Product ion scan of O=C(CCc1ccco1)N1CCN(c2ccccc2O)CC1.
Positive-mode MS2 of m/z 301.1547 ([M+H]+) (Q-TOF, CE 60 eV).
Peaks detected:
ms2:
- {mass: 81.034, height: 1000, annotation: "C5H5O+"}
- {mass: 136.076, height: 606, annotation: "C8H10NO+"}
- {mass: 91.055, height: 261}
- {mass: 92.050, height: 190, annotation: "C6H6N+"}
- {mass: 118.066, height: 157, annotation: "C8H8N+"}
- {mass: 80.050, height: 135, annotation: "C5H6N+"}
- {mass: 109.053, height: 87, annotation: "C6H7NO+"}
- {mass: 95.049, height: 87, annotation: "C6H7O+"}
- {mass: 77.039, height: 83, annotation: "C6H5+"}
- {mass: 93.034, height: 83, annotation: "C6H5O+"}
- {mass: 106.065, height: 77, annotation: "C7H8N+"}
- {mass: 108.082, height: 76, annotation: "C7H10N+"}
- {mass: 122.061, height: 72, annotation: "C7H8NO+"}
- {mass: 94.041, height: 70, annotation: "C6H6O+"}
- {mass: 108.045, height: 67, annotation: "C6H6NO+"}
- {mass: 120.045, height: 66, annotation: "C7H6NO+"}
Ion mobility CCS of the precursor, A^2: 167.3
